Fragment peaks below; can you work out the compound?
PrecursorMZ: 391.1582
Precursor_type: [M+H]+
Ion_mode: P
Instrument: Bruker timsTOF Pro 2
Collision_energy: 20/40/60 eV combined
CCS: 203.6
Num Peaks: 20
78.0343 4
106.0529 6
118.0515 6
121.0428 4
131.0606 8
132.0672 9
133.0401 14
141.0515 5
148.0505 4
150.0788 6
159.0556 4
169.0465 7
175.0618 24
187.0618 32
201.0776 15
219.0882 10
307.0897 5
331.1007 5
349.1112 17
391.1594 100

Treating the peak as [M+H]+ leaves a neutral of 391.1582 - 1.0073 = 390.1509 Da.
Accurate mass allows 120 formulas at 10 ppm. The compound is C19H20F2N4O3 (+1.5 ppm, 11 rings plus double bonds).
MS2 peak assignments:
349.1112 C16H15F2N4O3+, loss of propene (C3H6)
201.0776 C10H9N4O+, loss of C9H12F2O2
187.0618 C9H7N4O+, loss of C10H14F2O2
175.0618 C8H7N4O+, loss of C11H14F2O2
133.0401 C7H5N2O+, loss of C12H16F2N2O2
Substructure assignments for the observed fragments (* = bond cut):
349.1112 *c1noc(-c2ccnc(NCC(O)COc3ccc(F)c(F)c3)c2)n1
201.0776 *Nc1cc(-c2nc(C(C)C)no2)ccn1
175.0618 *CNc1cc(-c2nc(*)no2)ccn1
133.0401 *c1ccnc(NCC(*)O)c1
We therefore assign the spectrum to CC(C)c1noc(-c2ccnc(NCC(O)COc3ccc(F)c(F)c3)c2)n1, a compound of formula C19H20F2N4O3.
